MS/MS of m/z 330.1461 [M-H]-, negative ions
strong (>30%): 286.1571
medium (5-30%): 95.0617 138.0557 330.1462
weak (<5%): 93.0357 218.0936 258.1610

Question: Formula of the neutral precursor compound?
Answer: C17H21N3O4
Question: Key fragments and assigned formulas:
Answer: 286.1571 C16H20N3O2-, 258.1610 C15H20N3O-, 218.0936 C11H12N3O2-, 138.0557 C7H8NO2-, 95.0617 C5H7N2-
Question: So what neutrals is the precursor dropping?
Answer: CO2 (carbon dioxide) to 286.1571
Question: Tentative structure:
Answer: CCc1oc(C(=O)N2CCCC2c2cnn(C)c2C)cc1C(=O)O
Question: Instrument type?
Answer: Bruker timsTOF Pro 2
Question: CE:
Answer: stepped 20/40/60 eV
Question: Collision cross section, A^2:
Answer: 180.9
